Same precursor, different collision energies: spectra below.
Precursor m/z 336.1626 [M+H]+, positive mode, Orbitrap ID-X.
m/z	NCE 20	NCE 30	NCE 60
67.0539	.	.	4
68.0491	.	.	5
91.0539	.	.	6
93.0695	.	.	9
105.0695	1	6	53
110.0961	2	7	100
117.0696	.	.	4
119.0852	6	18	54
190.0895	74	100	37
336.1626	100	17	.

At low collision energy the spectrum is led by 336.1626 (C18H26NO3S+); at high energy, 110.0961 (C7H12N+) takes over.
1. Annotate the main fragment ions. 190.0895 C8H16NO2S+; 119.0852 C9H11+; 110.0961 C7H12N+; 105.0695 C8H9+
2. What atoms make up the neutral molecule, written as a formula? C18H25NO3S
3. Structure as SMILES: Cc1ccccc1CCC(=O)N1C2CCC1CC(S(C)(=O)=O)C2
